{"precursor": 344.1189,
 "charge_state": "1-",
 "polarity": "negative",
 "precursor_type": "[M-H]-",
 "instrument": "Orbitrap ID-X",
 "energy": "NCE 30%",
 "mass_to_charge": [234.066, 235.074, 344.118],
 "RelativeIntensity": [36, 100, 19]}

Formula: C21H16FN3O
Smiles: Fc1ccc(COc2cccc(-c3[nH]ncc3-c3ccncc3)c2)cc1
Name: LolCDE-IN-1
